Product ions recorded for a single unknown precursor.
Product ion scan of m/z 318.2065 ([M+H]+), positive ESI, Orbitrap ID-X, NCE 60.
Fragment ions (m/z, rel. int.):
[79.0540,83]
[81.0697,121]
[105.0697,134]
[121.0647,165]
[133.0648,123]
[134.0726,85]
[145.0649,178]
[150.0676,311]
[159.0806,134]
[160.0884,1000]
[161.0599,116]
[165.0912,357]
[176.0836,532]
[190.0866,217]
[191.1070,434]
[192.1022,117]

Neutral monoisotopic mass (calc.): 317.1991. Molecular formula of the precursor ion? C19H28NO3+. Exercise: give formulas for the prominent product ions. 191.1070 C12H15O2+; 190.0866 C11H12NO2+; 176.0836 C11H12O2+; 165.0912 C10H13O2+; 160.0884 C11H12O+; 150.0676 C9H10O2+; 145.0649 C10H9O+; 121.0647 C8H9O+. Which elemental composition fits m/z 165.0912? C10H13O2+. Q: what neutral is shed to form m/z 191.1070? C7H13NO. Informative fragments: 121.0647 = methoxybenzyl. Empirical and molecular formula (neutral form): C19H27NO3. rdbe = 7. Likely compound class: Organoheterocyclic compounds / Tetrahydroisoquinolines. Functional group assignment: ketone, methoxy, tertiary amine, benzene ring. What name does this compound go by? Tetrabenazine. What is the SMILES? COc1cc2c(cc1OC)C1CC(=O)C(CC(C)C)CN1CC2.
